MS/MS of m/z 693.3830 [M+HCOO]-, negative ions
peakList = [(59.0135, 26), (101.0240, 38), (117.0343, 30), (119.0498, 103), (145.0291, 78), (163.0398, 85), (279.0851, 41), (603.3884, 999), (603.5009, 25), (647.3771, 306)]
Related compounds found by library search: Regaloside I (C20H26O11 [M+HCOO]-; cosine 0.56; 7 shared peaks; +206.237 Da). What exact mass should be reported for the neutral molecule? 648.3873. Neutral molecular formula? C36H56O10. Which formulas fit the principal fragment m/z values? 647.3771 C36H55O10-; 603.3884 C35H55O8-; 119.0498 C8H7O-. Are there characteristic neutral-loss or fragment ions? 59.0135 = acetate or sugar cross-ring ion. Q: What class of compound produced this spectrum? Terpene glycosides. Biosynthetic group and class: Terpenoids > Triterpenoids. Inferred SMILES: C(O)C1OC(OC2CCC3(C)C(CCC4(C)C3CC=C3C5C(C)C(C)CCC5(C(=O)O)CCC34C(=O)O)C2(C)C)C(O)C(O)C1O. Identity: Quinovic acid 3-O-beta-D-glucoside. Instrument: Orbitrap ID-X. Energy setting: stepped or merged NCE 15/20/60.
